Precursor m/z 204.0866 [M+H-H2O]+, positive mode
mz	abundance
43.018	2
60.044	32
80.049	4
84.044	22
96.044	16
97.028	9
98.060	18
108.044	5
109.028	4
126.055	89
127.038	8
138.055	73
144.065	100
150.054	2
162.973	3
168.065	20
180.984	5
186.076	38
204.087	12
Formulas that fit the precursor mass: C8H15NO6 (-0.2 ppm), C9H19NOS2 (-4.2 ppm), C7H10F3N5 (+4.8 ppm)
Which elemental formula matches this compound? C8H15NO6
Can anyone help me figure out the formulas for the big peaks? 186.076 C8H12NO4+; 144.065 C6H10NO3+; 138.055 C7H8NO2+; 126.055 C6H8NO2+; 60.044 C2H6NO+
Based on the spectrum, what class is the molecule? Organic oxygen compounds > Organooxygen compounds
NP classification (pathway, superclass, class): Carbohydrates / Aminosugars and aminoglycosides / Aminosugars
Give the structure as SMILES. CC(=O)NC(C=O)C(O)C(O)C(O)CO
Which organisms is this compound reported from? Phaseolus vulgaris, Homo sapiens
Instrument: Orbitrap ID-X
Energy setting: NCE 15
